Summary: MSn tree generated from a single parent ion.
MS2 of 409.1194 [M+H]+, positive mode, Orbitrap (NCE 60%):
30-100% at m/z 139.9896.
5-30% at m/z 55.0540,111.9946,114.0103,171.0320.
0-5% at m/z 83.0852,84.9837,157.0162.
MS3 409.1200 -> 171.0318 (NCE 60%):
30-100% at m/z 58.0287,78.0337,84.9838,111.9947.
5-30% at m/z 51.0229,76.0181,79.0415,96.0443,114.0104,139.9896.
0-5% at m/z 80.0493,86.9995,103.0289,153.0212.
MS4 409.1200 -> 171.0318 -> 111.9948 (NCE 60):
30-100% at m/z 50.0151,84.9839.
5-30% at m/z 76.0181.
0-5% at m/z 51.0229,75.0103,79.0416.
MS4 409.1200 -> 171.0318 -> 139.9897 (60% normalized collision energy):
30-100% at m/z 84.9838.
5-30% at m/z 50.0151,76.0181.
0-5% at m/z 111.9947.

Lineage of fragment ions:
C19H23Cl2N4O2+ -(C12H15ClN2O)-> C7H8ClN2O+ -(C2H5NO)-> C5H3ClN+
C19H23Cl2N4O2+ -(C12H15ClN2O)-> C7H8ClN2O+ -(CH5N)-> C6H3ClNO+
Formula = C19H22Cl2N4O2
Smiles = CC(C)CC(CN(C)C(=O)c1ccncc1Cl)NC(=O)c1ccncc1Cl
